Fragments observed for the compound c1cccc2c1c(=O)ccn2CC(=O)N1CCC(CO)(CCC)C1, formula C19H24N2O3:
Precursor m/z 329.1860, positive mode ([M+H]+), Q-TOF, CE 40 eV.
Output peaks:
high: [329.187 [C19H25N2O3+], 156.139 [C9H18NO+], 126.128 [C8H16N+]]
mid: [186.056 [C11H8NO2+], 184.134 [C10H18NO2+], 160.076 [C10H10NO+], 158.061 [C10H8NO+], 142.124 [C8H16NO+], 138.129 [C9H16N+], 124.113 [C8H14N+], 112.113 [C7H14N+], 95.086 [C7H11+]]
